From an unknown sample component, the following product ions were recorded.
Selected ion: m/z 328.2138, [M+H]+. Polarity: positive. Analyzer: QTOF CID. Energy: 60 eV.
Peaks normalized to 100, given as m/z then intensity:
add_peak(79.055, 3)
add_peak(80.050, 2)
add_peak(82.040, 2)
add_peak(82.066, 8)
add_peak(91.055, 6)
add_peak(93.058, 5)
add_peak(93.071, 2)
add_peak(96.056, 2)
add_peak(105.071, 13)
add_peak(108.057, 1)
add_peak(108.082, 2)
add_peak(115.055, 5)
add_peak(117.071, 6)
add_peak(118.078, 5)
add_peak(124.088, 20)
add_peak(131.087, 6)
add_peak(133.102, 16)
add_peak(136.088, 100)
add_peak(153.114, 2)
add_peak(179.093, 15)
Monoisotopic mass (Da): 327.2059
Assignment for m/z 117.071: C9H9+
From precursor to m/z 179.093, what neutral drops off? C10H15N
Assigned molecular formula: C18H25N5O
Functional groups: urea, benzene ring
Predicted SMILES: Cc1cc(C)cc(C(C)NC(=O)NCc2nnc3n2CCCC3)c1
